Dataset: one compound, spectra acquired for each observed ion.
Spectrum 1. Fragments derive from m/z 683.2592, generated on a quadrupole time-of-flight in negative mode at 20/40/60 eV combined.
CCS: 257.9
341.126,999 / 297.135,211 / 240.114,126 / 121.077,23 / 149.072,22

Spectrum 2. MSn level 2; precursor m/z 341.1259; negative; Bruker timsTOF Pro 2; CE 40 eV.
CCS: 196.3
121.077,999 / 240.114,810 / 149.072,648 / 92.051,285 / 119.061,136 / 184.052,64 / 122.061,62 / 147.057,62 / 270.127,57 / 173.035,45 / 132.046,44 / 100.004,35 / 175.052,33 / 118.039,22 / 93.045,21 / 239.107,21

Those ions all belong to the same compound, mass 342.1332 from 683.2592 as [2M-H]-; 342.1332 from 341.1259 as [M-H]-.
1. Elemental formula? C17H18N4O4
2. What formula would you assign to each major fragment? from the [2M-H]- precursor, 341.126 C17H17N4O4-, 297.135 C16H17N4O2-, 240.114 C14H14N3O-
3. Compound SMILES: O=C(O)CNC(=O)c1ccc(NC(=O)c2cnn3c2CCCC3)cc1
4. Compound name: 2-[(4-{4H,5H,6H,7H-pyrazolo[1,5-a]pyridine-3-amido}phenyl)formamido]acetic acid
